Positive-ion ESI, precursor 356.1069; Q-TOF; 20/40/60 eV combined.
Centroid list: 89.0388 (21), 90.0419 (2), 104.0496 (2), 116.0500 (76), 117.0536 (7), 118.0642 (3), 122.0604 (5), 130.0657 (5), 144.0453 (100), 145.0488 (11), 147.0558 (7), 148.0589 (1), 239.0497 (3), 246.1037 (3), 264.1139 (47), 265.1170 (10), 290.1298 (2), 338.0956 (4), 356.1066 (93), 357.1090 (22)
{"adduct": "[M+H]+", "neutral_mass": "355.0991", "precursor_ion": "C18H18N3O3S+", "fragments": "338.0956 C18H16N3O2S+, 264.1139 C16H14N3O+, 147.0558 C8H7N2O+, 144.0453 C9H6NO+, 130.0657 C9H8N+, 122.0604 C7H8NO+, 116.0500 C8H6N+, 89.0388 C7H5+", "neutral_losses": "H2O (water) to 338.0956", "formula": "C18H17N3O3S", "rdbe": "12", "groups": "amide; aniline nitrogen; nitrile; sulfonamide; benzene ring", "smiles": "Cc1cc(C#N)ccc1C(=O)Nc1cccc(N2CCCS2(=O)=O)c1"}
